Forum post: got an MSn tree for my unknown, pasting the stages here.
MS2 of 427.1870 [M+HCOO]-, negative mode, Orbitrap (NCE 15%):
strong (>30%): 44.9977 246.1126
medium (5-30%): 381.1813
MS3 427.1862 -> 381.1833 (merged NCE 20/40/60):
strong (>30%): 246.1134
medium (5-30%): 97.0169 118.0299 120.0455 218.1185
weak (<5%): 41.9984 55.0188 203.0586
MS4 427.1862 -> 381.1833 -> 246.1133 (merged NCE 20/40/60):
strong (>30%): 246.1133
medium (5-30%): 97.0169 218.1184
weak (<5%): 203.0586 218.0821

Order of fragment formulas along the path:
C23H27N2O6- -(CH2O2)-> C22H25N2O4- -(C8H9NO)-> C14H16NO3-
Which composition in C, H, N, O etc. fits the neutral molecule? C22H26N2O4
Annotated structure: CCCOc1ccc(CNC(=O)C2CC(=O)N(c3ccc(OC)cc3)C2)cc1
